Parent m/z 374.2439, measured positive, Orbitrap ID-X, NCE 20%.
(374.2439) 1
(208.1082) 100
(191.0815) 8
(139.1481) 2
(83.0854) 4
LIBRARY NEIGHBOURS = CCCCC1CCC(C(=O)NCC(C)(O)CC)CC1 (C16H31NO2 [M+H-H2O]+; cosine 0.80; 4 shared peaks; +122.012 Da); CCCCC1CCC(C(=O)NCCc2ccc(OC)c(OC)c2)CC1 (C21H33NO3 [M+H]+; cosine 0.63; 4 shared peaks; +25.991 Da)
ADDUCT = [M+H]+
NEUTRAL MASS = 373.2365
CANDIDATE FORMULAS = C12H33FN7O3P (-0.1 ppm), C21H31N3O3 (+0.2 ppm), C21H34ClF2N (+4.9 ppm); 18 CHNOPSFCl formulas within 5 ppm
FORMULA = C21H31N3O3
FRAGMENTS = 208.1082 C10H14N3O2+, 191.0815 C10H11N2O2+, 83.0854 C6H11+
SMILES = COc1ccc2c(c1)n(CCN)c(=O)n2C(=O)C1CC(C)CCC1C(C)C
